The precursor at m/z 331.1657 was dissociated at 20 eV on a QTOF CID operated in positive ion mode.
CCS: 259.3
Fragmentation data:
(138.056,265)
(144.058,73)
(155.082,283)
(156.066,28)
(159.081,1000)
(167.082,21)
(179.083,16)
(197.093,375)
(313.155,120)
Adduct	[M+H]+
Formula	C18H22N2O4
Groups	amide; alcohol; methoxy; benzene ring; pyrrolidine
Smiles	CCCc1nc(C(=O)N2CC(O)CC2c2cccc(OC)c2)co1
